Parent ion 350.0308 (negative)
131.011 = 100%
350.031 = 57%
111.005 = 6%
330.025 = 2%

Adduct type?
[M-H]-
Identify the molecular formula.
C16H9ClF3N3O
What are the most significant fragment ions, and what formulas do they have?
131.011 C6H2F3-; 111.005 C6HF2-
Proposed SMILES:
O=C(Nc1ccnn1-c1ccc(Cl)cc1)c1c(F)cc(F)cc1F
Instrument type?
Bruker timsTOF Pro 2
CE:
20 eV
Collision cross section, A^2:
173.4
